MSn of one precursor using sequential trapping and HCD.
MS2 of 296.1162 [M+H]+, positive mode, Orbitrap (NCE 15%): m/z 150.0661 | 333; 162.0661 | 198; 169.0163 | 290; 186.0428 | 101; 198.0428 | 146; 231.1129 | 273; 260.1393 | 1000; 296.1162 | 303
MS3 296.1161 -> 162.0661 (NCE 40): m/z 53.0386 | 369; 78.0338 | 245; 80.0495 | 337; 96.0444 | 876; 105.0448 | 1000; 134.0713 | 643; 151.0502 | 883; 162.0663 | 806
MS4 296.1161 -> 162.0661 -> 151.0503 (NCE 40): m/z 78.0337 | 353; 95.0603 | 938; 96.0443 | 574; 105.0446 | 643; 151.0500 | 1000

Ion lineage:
C14H19ClN3O2+ -(C6H11ClO)-> C8H8N3O+
- Formula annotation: C14H18ClN3O2
- Annotation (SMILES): Cc1c(Cl)cncc1NC(=O)N1CCC12CCOCC2
